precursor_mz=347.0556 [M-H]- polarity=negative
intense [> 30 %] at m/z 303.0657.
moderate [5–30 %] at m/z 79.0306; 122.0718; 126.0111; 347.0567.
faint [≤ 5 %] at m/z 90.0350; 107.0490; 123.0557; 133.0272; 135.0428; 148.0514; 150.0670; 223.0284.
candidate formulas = C15H13ClN4O4 (+1.0 ppm), C14H21O4PS2 (+2.8 ppm), C14H14F2O8 (-8.0 ppm); 123 CHNOPSFCl formulas within 10 ppm
formula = C15H13ClN4O4
fragments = 303.0657 C14H12ClN4O2-; 126.0111 C6H5ClN-; 79.0306 C4H3N2-
groups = carboxylic acid, amide, benzene ring, aryl chloride
smiles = C(C(=O)Nc1ccccc1Cl)N(C)C(=O)c1cnc(C(=O)O)cn1
name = 5-({[(2-chlorophenyl)carbamoyl]methyl}(methyl)carbamoyl)pyrazine-2-carboxylic acid
instrument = Bruker timsTOF Pro 2
collision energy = stepped 20/40/60 eV
ccs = 183.6
